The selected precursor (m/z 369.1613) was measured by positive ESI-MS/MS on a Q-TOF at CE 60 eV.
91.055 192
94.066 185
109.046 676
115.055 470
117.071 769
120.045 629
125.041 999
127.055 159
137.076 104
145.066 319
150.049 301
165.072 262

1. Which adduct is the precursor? [M+H]+
2. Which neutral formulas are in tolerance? C14H21FN8OS (-0.8 ppm), C21H21FN2O3 (+1.1 ppm), C18H22F2N2O4 (-2.0 ppm); 85 CHNOPSFCl formulas within 10 ppm
3. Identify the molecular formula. C21H21FN2O3
4. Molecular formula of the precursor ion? C21H22FN2O3+
5. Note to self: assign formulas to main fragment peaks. 165.072 C10H10FO+; 150.049 C9H7FO+; 127.055 C7H8FO+; 125.041 C7H6FO+; 109.046 C7H6F+
6. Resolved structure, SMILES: O=C(NC1CCCOc2c(F)cccc21)c1ccc(NC(=O)C2CC2)cc1
